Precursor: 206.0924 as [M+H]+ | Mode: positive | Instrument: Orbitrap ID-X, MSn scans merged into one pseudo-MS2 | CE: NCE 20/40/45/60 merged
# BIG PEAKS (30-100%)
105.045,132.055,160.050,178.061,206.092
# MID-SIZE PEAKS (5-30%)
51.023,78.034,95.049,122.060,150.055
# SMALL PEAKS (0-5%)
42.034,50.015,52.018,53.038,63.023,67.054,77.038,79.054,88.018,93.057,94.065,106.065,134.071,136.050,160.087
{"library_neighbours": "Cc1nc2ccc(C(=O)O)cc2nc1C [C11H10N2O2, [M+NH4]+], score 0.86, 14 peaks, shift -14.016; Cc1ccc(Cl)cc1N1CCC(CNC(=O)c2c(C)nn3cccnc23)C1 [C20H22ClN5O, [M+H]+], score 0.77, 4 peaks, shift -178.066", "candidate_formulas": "C10H11N3O2 (0.0 ppm), C5H12ClN7 (+4.2 ppm)", "formula": "C10H11N3O2", "fragments": "178.061 C8H8N3O2+, 160.050 C8H6N3O+, 132.055 C7H6N3+", "smiles": "CCn1ncc2cc(C(=O)O)c(C)nc21"}
